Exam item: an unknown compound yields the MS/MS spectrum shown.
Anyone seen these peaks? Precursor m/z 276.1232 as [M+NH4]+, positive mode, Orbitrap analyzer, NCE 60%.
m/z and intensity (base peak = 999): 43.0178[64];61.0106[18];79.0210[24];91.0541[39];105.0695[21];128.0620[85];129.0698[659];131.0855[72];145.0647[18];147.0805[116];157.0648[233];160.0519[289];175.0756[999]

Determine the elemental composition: C15H14O4. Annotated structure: CC(=O)Oc1cc(C)c(OC(C)=O)c2ccccc12. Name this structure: Acetomenaphthone.
